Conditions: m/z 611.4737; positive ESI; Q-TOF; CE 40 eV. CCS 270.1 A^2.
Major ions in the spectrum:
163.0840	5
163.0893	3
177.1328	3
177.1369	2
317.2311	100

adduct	[2M+Na]+
formula	C16H30N4O
precursor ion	C32H60N8NaO2+
fragments	317.2311 C16H30N4NaO+; 163.0840 C7H12N2NaO+
name	rac-3-[(1R,2R)-2-aminocyclohexyl]-1-[1-(cyclopropylmethyl)piperidin-4-yl]urea
smiles	NC1CCCCC1NC(=O)NC1CCN(CC2CC2)CC1
